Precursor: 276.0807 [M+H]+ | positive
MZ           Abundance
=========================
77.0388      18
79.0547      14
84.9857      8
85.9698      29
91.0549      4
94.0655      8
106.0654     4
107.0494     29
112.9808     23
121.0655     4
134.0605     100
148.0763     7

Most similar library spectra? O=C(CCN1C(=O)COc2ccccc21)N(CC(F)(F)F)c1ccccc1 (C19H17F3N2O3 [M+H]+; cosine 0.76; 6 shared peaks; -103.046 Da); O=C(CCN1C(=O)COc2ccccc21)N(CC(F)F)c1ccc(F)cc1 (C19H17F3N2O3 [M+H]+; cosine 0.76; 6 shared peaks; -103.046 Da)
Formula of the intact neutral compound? C13H13N3O2S
Key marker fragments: 77.0388 = phenyl
Best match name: 2,7-dimethyl-4-(1,2,5-thiadiazole-3-carbonyl)-3,4-dihydro-2H-1,4-benzoxazine
Predicted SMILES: Cc1ccc2c(c1)OC(C)CN2C(=O)c1cnsn1
Which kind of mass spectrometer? Bruker timsTOF Pro 2
Collision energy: 60 eV
Collision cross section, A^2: 157.3
